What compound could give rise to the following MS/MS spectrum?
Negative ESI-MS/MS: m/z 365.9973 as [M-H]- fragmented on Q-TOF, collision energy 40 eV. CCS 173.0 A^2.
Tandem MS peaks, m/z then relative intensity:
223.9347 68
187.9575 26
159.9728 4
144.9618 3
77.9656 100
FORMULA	C13H15Cl2NO5S
SMILES	O=C(O)C1(CNS(=O)(=O)c2c(Cl)cccc2Cl)CCOCC1
